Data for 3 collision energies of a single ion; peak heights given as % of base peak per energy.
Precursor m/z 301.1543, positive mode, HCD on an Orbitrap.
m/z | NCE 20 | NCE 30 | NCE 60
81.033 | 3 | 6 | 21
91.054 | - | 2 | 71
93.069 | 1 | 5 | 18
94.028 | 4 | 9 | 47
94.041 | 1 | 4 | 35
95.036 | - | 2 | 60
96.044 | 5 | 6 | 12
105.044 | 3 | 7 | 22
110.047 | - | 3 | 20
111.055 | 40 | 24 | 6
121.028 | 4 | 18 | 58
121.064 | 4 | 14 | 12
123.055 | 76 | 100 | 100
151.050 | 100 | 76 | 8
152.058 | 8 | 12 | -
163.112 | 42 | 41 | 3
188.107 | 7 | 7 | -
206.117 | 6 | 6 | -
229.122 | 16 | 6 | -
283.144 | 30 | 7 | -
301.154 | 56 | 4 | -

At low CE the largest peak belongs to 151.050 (C7H7N2O2+); by high CE, 123.055 (C6H7N2O+) is largest.
{"adduct": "[M+H]+", "fragments": "283.144 C17H19N2O2+; 163.112 C11H15O+; 152.058 C7H8N2O2+; 151.050 C7H7N2O2+; 123.055 C6H7N2O+; 121.064 C8H9O+; 111.055 C5H7N2O+; 110.047 C5H6N2O+", "formula": "C17H20N2O3", "smiles": "CCCCc1ccc(OCC(=O)NN=Cc2ccco2)cc1"}
